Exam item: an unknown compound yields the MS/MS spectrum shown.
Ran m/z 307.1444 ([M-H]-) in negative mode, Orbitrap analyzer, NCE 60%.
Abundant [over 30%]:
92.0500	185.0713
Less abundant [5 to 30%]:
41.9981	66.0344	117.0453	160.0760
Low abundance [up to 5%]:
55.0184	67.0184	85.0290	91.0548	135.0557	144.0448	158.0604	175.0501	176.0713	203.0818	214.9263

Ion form [M-H]-; neutral M computed as 307.1444 + 1.0073 = 308.1517.
13 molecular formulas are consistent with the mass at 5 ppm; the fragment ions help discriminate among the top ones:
C9H18F2N8O2 -1.3 ppm, 90%
C12H17FN8O +2.4 ppm, 96%
C19H20N2O2 -2.6 ppm, 99%
Fragment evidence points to C19H20N2O2; deviation -2.6 ppm, 11 rings plus double bonds.
Assigned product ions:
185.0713 C11H9N2O-, loss of C8H10O
160.0760 C10H10NO-, loss of C9H9NO
117.0453 C7H5N2-, loss of C12H14O2
92.0500 C6H6N-, loss of C13H13NO2
41.9981 CNO-, loss of C18H19NO; cyanate
Which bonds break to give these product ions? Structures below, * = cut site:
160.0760 *c1ccccc1NC(=O)C1CC1
92.0500 *Nc1ccccc1*
Identified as O=C(NCCc1ccccc1)c1ccccc1NC(=O)C1CC1 (molecular formula C19H20N2O2).
